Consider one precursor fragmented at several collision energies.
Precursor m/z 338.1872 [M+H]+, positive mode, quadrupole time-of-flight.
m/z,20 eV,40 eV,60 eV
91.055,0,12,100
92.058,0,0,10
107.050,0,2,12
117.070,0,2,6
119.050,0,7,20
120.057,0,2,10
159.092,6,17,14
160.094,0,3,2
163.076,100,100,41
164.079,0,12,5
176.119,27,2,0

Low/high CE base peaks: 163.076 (C10H11O2+) / 91.055 (C7H7+).
Q: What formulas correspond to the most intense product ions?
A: 176.119 C10H14N3+; 163.076 C10H11O2+; 159.092 C10H11N2+; 119.050 C8H7O+; 107.050 C7H7O+; 91.055 C7H7+
Q: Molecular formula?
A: C20H23N3O2
Q: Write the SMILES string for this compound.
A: CCn1c(CNC(C)c2ccc3c(c2)OCCO3)nc2ccccc21
